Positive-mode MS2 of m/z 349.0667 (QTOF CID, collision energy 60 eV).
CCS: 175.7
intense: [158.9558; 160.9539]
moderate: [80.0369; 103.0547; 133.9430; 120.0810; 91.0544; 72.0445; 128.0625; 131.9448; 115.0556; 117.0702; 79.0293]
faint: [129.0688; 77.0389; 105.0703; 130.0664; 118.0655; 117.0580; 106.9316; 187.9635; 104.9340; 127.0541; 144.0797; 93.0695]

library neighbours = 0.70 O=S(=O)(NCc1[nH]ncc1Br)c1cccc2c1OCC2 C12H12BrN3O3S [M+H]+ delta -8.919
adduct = [M+H]+
formula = C15H17BrN4O
diagnostic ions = 91.0544 = benzyl/tropylium; 77.0389 = phenyl
smiles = O=C(Cn1cc(Br)cn1)N1CCNCC1c1ccccc1
